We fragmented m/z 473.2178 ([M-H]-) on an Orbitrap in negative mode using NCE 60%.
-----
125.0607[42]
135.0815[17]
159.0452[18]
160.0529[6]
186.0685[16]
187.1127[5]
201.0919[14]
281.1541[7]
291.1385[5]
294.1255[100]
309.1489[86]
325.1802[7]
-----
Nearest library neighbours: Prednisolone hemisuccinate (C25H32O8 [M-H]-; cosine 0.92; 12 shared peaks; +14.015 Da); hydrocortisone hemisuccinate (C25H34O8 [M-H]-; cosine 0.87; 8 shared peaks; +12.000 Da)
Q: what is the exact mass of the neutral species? 474.2254
Proposed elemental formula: C26H34O8
Formula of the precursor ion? C26H33O8-
Class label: Steroids and steroid derivatives / Pregnane steroids
Deduced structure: CC1CC2C(C(O)CC3(C)C2CCC3(O)C(=O)COC(=O)CCC(=O)O)C2(C)C=CC(=O)C=C12
What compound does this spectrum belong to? Methylprednisolone hemisuccinate
